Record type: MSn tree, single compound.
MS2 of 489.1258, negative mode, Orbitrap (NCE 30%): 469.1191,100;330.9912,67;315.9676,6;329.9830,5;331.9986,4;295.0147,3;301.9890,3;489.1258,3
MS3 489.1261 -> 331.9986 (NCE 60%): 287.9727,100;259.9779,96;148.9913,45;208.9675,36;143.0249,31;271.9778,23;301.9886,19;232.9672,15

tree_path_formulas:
C24H24Cl2FN4O2- -(C9H16FN)-> C15H8Cl2N3O2-
Question: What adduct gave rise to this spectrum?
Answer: [M-H]-
Question: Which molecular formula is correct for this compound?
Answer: C24H25Cl2FN4O2
Question: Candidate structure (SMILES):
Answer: Clc1c(Cl)ccc(Nc2ncnc3cc(OCC4CC5CN(C)CC5C4)c(OC)cc23)c1F
Question: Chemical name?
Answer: Tesevatinib
